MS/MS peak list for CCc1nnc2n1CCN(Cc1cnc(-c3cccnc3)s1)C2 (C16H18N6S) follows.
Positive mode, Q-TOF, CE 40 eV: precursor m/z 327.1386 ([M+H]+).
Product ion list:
    mz:124.0877 | ab:0.20 | assignment:C6H10N3+
    mz:125.0954 | ab:0.18 | assignment:C6H11N3+
    mz:131.0614 | ab:0.03
    mz:136.0877 | ab:0.02 | assignment:C7H10N3+
    mz:151.0988 | ab:0.17 | assignment:C7H11N4+
    mz:163.0335 | ab:0.04 | assignment:C8H7N2S+
    mz:165.1143 | ab:0.07 | assignment:C8H13N4+
    mz:175.0330 | ab:1.00 | assignment:C9H7N2S+
    mz:327.1397 | ab:0.11 | assignment:C16H19N6S+
Ion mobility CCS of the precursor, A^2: 182.8
